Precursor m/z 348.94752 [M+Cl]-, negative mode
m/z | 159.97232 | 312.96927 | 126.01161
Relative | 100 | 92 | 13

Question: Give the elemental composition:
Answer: C13H9Cl3N2O
Question: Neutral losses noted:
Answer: ClH (hydrogen chloride) to 312.96927
Question: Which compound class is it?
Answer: Benzenoids > Benzene and substituted derivatives > Halobenzenes
Question: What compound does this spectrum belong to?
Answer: Triclocarban
Question: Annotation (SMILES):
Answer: O=C(Nc1ccc(Cl)cc1)Nc1ccc(Cl)c(Cl)c1
Question: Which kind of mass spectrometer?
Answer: Orbitrap ID-X, MSn scans merged into one pseudo-MS2
Question: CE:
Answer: NCE 15/20/40/60 merged
